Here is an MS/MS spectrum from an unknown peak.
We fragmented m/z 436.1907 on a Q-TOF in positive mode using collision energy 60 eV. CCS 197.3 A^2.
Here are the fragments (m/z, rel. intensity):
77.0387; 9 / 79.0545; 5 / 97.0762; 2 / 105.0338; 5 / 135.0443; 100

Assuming [M+H]+, what neutral mass results? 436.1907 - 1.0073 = 435.1834 Da.
Formula: C21H29N3O5S, +1.5 ppm, RDBE 9 (one of 154 candidates at 10 ppm).
Fragment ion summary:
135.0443 C8H7O2+, loss of C13H23N3O3S; methylenedioxybenzyl or methoxybenzoyl
105.0338 C7H5O+, loss of C14H25N3O4S
79.0545 C6H7+, loss of C15H23N3O5S
77.0387 C6H5+, loss of C15H25N3O5S; phenyl
The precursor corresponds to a C21H29N3O5S species with structure C1CN(CC(=O)N(C2CC2)C2CCS(=O)(=O)C2)CCN1Cc1ccc2c(c1)OCO2.
